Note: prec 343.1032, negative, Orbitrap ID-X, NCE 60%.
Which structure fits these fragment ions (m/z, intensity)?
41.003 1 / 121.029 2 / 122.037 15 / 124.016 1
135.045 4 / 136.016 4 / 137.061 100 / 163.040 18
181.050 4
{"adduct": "[M-H]-", "formula": "C15H20O9", "smiles": "O=C(O)CCc1cccc(O)c1OC1OC(CO)C(O)C(O)C1O"}
